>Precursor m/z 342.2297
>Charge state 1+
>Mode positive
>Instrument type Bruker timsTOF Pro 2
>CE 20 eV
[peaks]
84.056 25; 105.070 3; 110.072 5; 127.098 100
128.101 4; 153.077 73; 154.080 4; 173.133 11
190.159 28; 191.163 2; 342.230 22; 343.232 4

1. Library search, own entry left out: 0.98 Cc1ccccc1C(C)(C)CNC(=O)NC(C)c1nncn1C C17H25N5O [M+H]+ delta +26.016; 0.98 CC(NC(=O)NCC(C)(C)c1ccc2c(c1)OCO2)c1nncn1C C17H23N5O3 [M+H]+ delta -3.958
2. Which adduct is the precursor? [M+H]+
3. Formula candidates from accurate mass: C19H27N5O (+2.5 ppm), C13H29F2N5O3 (-4.2 ppm), C11H31N7O3S (+4.4 ppm); 17 CHNOPSFCl formulas within 10 ppm
4. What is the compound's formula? C19H27N5O
5. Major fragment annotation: 190.159 C13H20N+; 173.133 C13H17+; 153.077 C6H9N4O+; 127.098 C5H11N4+; 84.056 C3H6N3+
6. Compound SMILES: Cc1cccc(C2(CNC(=O)NC(C)c3nncn3C)CCCC2)c1
